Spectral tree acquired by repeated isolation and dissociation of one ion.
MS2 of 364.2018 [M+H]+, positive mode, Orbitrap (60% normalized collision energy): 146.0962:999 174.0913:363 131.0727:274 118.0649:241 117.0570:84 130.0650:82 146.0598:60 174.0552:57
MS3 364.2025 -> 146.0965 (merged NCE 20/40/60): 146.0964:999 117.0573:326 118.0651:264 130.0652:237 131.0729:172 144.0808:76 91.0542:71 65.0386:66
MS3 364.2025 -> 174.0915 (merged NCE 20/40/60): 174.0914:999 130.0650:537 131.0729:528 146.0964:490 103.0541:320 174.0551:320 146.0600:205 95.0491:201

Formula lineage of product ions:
C22H26N3O2+ -(C12H14N2O2)-> C10H12N+
C22H26N3O2+ -(C11H14N2O)-> C11H12NO+
Elemental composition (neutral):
C22H25N3O2
Compound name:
2-(4-ethoxy-1H-indol-3-yl)-N-{[1-(pyridin-2-yl)cyclobutyl]methyl}acetamide
Structure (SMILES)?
CCOc1cccc2[nH]cc(CC(=O)NCC3(c4ccccn4)CCC3)c12
